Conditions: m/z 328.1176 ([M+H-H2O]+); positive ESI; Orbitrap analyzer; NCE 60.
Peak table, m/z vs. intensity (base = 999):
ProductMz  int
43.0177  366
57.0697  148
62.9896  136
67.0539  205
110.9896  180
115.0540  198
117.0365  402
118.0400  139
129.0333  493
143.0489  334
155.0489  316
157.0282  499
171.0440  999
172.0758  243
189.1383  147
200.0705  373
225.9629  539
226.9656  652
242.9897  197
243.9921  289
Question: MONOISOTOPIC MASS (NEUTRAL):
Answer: 345.1212
Question: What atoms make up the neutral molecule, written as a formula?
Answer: C18H19NO6
Question: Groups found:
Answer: ester; ketone; alcohol; benzene ring
Question: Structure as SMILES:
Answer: CC1=C(C(=O)OCC2CCCO2)C2(O)C(=O)c3ccccc3C2(O)N1
